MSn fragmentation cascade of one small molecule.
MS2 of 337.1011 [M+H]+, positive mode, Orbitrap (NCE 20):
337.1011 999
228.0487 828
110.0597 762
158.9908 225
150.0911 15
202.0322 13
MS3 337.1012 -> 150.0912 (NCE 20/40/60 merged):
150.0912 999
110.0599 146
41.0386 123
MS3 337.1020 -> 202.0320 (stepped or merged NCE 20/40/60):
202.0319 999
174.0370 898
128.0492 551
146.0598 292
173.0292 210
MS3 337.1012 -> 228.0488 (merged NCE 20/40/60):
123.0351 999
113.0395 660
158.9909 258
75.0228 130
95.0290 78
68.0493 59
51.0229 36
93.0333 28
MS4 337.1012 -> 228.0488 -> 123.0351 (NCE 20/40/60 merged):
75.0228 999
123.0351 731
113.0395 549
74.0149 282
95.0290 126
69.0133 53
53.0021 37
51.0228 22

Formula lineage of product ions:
C16H18FN2O3S+ -(C7H6FNO2S)-> C9H12NO+
C16H18FN2O3S+ -(C6H7NO)-> C10H11FNO2S+ -(C7H2F)-> C3H9NO2S+
Molecular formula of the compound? C16H17FN2O3S. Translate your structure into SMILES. Cc1cccc(OC2CCN(S(=O)(=O)c3ccc(F)cc3)C2)n1.
